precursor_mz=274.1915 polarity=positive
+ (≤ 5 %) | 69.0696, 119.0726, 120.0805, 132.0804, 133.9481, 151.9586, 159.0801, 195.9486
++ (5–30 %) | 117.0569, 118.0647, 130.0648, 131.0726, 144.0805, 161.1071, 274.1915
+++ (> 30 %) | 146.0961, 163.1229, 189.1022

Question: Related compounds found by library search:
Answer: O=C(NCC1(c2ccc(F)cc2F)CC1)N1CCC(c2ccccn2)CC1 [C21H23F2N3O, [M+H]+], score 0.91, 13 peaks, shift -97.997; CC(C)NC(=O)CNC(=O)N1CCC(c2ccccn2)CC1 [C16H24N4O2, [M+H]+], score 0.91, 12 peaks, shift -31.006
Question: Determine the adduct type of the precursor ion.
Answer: [M+H]+
Question: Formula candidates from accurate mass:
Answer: C16H23N3O (+0.4 ppm), C13H24FN3O2 (-3.8 ppm)
Question: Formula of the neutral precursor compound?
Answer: C16H23N3O
Question: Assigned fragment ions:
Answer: 189.1022 C11H13N2O+, 163.1229 C10H15N2+, 146.0961 C10H12N+, 131.0726 C9H9N+, 117.0569 C8H7N+
Question: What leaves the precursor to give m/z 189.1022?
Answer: C5H11N
Question: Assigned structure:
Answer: n1ccccc1C1CCN(C(=O)NC2CCCC2)CC1
Question: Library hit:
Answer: N-cyclopentyl-4-(pyridin-2-yl)piperidine-1-carboxamide
Question: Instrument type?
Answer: Orbitrap ID-X
Question: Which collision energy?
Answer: stepped or merged NCE 20/30/60
